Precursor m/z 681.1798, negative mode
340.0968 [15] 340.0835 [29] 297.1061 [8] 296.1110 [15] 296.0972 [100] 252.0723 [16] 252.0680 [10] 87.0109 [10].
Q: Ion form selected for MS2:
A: [2M-H]-
Q: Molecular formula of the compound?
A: C15H19NO6S
Q: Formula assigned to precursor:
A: C30H37N2O12S2-
Q: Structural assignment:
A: CC1(C)Cc2cccc(S(=O)(=O)N3CCOC(C(=O)O)C3)c2O1
Q: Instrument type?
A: Bruker timsTOF Pro 2
Q: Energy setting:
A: 60 eV
Q: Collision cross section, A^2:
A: 237.1
